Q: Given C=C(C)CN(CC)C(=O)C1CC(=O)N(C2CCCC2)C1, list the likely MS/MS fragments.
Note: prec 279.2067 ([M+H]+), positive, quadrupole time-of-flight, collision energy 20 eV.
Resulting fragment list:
MAJOR, above 30% of base peak:
98.0968 [C6H12N+]	182.1181 [C10H16NO2+]	211.1446 [C11H19N2O2+]	279.2070 [C16H27N2O2+]
MODERATE, 5-30%:
100.1123 [C6H14N+]
MINOR, below 5%:
154.1224 [C9H16NO+]
Collision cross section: 169.4
